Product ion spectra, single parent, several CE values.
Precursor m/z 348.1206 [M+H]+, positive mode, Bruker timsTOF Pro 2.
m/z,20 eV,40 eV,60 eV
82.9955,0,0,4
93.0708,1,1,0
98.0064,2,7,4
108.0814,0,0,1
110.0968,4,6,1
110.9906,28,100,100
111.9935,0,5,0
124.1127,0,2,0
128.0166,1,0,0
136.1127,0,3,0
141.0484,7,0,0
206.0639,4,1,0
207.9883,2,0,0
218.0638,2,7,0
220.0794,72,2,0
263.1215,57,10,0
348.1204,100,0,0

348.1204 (C17H22N3OS2+) dominates at low energy and 110.9906 (C5H3OS+) at high energy.
What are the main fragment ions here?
263.1215 C14H19N2OS+, 220.0794 C12H14NOS+, 110.9906 C5H3OS+
Candidate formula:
C17H21N3OS2
Structure, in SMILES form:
CN(Cc1nccs1)C1CC12CCN(C(=O)c1cccs1)CC2
